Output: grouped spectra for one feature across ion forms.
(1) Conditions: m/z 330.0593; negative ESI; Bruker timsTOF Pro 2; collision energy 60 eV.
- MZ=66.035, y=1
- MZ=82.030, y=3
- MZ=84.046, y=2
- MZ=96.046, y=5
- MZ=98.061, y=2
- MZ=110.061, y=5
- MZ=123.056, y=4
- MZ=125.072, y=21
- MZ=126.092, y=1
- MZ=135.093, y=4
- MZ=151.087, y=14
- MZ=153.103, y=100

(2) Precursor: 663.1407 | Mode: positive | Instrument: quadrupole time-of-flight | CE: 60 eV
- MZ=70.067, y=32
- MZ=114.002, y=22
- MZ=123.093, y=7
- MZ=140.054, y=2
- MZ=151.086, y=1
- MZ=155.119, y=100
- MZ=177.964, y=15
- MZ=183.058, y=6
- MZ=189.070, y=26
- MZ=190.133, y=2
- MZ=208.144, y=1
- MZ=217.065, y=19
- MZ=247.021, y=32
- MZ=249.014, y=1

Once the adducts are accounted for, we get 331.0666 from 330.0593 as [M-H]-; 331.0667 from 663.1407 as [2M+H]+.
Which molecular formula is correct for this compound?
C12H17N3O4S2
Formula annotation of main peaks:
from the [2M+H]+ precursor, 247.021 C8H11N2O3S2+; 177.964 C4H4NO3S2+; 155.119 C8H15N2O+; 114.002 C4H4NOS+; 70.067 C4H8N+
Any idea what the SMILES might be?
Cc1[nH]c(=O)sc1S(=O)(=O)N1CCCC1C(=O)NC1CC1
